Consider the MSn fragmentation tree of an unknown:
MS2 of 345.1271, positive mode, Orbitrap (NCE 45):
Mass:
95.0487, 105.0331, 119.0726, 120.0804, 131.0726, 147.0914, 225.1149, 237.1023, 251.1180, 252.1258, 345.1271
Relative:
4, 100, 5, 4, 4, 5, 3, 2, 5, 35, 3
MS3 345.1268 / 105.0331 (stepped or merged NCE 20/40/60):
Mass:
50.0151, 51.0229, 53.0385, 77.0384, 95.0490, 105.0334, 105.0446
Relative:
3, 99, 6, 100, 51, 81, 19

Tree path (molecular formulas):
C18H21N2O3S+, minus C11H16N2O2S gives C7H5O+
Q: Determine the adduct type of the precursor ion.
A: [M+H]+
Q: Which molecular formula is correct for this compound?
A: C18H20N2O3S
Q: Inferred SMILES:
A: c1ccccc1C(=O)N1CCc2ccc(NS(=O)(=O)CC)cc2C1
